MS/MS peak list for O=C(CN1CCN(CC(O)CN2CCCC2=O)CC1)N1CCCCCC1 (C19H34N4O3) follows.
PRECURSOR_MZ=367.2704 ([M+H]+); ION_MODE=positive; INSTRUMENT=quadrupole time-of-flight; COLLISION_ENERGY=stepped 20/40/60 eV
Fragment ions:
| m/z | rel. int. |
|---|---|
| 70.066 | 38 |
| 97.077 | 78 |
| 98.061 | 120 |
| 98.084 | 130 |
| 112.076 | 28 |
| 137.108 | 40 |
| 140.071 | 221 |
| 142.087 | 203 |
| 155.118 | 235 |
| 240.171 | 106 |
| 264.208 | 33 |
| 349.261 | 21 |
| 367.273 | 999 |
Ion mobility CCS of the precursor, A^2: 195.1
